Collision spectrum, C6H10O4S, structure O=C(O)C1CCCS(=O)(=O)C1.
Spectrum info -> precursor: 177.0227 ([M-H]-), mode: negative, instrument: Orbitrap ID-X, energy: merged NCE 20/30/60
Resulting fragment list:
# +++, 30-100%
63.9619 [O2S-] 133.0325 [C5H9O2S-]
# ++, 5-30%
64.9698 [HO2S-] 177.0224 [C6H9O4S-]
